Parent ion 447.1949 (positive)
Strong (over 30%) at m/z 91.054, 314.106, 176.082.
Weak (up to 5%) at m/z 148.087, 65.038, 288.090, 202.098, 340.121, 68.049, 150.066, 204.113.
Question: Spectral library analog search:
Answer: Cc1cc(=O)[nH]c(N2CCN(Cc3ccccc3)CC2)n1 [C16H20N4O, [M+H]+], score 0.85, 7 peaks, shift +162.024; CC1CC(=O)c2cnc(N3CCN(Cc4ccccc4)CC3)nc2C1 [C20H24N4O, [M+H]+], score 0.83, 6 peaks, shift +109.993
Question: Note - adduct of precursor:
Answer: [M+H]+
Question: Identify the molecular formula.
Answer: C26H27ClN4O
Question: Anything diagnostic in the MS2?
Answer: 91.054 = benzyl/tropylium
Question: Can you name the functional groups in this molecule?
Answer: ketone, tertiary amine, benzene ring, piperazine, pyrimidine, aryl chloride
Question: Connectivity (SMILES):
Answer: Cc1nc(N2CCN(Cc3ccccc3)CC2)nc2c1C(=O)CC(c1ccc(Cl)cc1)C2
Question: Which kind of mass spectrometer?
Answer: Orbitrap ID-X
Question: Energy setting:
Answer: NCE 60%
